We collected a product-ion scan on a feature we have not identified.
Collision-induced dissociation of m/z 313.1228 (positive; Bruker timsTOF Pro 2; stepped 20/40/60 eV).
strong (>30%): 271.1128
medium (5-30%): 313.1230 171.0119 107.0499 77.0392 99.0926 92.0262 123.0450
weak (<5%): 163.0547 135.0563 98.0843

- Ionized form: [M+H]+
- what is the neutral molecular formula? C14H20N2O4S
- Inferred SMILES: C1CN(C(C)=O)CCN(S(=O)(=O)c2ccc(OC)cc2)C1
